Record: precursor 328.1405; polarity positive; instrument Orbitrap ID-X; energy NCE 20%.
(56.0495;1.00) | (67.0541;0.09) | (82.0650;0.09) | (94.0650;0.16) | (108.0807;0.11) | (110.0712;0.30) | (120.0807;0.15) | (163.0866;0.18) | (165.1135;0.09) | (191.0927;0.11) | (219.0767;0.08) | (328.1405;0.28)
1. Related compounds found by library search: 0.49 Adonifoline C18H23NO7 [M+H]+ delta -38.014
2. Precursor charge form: [M+H]+
3. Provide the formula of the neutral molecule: C16H17N5O3
4. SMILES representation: O=C(Nc1ccc2c(c1)OCO2)N1CC(n2cc(C3CC3)nn2)C1
